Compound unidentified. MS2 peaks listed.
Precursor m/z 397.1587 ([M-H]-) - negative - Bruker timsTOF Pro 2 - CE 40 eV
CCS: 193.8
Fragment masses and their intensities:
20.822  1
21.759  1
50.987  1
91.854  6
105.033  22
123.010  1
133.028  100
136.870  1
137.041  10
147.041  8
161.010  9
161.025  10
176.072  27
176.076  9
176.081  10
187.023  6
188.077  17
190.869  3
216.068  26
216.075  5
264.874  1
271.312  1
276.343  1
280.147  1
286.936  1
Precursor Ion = C22H22FN2O4-
Formula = C22H23FN2O4
Rdbe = 12
Smiles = O=C(NC1CC1)c1cccc(OCC(=O)N2CCOC(c3ccc(F)cc3)C2)c1
